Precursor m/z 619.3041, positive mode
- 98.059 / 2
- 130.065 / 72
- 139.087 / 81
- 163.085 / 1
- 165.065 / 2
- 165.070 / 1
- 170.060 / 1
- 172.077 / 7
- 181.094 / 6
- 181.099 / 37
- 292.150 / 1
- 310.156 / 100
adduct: [2M+H]+
neutral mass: 309.1477
formula: C18H19N3O2
smiles: Cc1cc(=O)n(C)cc1NC(=O)CCc1c[nH]c2ccccc12
instrument: Bruker timsTOF Pro 2
collision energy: 60 eV
ccs: 258.6
